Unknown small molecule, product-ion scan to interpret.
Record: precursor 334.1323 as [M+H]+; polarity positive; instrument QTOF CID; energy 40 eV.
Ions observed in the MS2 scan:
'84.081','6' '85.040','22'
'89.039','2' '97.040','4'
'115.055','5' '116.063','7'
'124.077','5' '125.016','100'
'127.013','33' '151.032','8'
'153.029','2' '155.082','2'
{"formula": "C17H20ClN3O2", "smiles": "CC(C)c1onc(C)c1NC(=O)N1CCC1c1ccc(Cl)cc1"}
